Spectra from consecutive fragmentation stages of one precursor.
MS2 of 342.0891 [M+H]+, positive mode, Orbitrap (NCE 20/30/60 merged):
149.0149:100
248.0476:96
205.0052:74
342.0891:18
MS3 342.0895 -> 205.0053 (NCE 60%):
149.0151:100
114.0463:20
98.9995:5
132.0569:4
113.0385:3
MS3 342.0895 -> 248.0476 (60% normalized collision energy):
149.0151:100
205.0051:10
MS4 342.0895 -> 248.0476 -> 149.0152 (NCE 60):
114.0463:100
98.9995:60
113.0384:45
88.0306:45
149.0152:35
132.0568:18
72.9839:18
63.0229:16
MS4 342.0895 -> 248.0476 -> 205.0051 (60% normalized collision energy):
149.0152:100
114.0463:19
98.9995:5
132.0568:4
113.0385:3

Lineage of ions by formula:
C19H17ClNO3+ -(C8H11NO)-> C11H6ClO2+
C19H17ClNO3+ -(C6H6O)-> C13H11ClNO2+ -(C4H5NO2)-> C9H6Cl+
C19H17ClNO3+ -(C6H6O)-> C13H11ClNO2+ -(C2H5N)-> C11H6ClO2+
Neutral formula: C19H16ClNO3
Give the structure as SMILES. c1(C(=O)NCCOc2ccccc2)ccc(-c2ccc(Cl)cc2)o1
